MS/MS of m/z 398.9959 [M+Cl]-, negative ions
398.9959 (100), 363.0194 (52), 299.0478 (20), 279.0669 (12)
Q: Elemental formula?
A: C12H20Cl4N2O2
Q: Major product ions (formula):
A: 363.0194 C12H19Cl4N2O2-; 299.0478 C11H18Cl3N2O-; 279.0669 C11H17Cl2N2O2-
Q: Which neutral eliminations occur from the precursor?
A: ClH (hydrogen chloride) to 363.0194
Q: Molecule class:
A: Carboxylic acid derivatives
Q: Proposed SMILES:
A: O=C(NCCCCCCCCNC(=O)C(Cl)Cl)C(Cl)Cl
Q: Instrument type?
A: Orbitrap ID-X
Q: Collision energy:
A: stepped or merged NCE 15/20/60
